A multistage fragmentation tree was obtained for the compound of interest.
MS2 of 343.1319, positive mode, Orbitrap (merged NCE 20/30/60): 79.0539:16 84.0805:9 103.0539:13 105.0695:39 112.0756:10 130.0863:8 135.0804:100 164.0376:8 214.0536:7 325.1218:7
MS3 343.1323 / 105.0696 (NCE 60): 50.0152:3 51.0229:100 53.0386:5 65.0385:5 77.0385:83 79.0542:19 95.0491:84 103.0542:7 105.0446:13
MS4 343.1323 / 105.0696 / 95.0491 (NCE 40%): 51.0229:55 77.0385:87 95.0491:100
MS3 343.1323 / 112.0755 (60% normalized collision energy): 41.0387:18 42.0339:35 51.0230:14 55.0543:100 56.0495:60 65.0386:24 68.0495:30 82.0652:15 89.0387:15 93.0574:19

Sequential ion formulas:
C15H23N2O5S+, minus C7H14N2O5S gives C8H9+
C15H23N2O5S+, minus C9H13NO4S gives C6H10NO+
adduct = [M+H]+
formula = C15H22N2O5S
smiles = COc1cccc(CCNS(=O)(=O)N2CCC(C(=O)O)CC2)c1
